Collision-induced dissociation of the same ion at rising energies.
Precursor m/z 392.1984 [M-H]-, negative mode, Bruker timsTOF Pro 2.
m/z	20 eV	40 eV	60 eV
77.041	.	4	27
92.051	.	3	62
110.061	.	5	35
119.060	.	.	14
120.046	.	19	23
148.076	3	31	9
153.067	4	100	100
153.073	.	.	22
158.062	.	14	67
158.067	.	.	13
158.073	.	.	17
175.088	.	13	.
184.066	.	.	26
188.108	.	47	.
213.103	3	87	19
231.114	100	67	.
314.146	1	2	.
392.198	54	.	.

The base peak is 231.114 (C13H15N2O2-) when the collision energy is low and 153.067 (C7H9N2O2-) when it is high.
{"formula": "C23H27N3O3", "smiles": "CCNC(=O)c1ccc(CNC(=O)C2CCCCN2C(=O)c2ccccc2)cc1", "name": "1-benzoyl-N-{[4-(ethylcarbamoyl)phenyl]methyl}piperidine-2-carboxamide"}
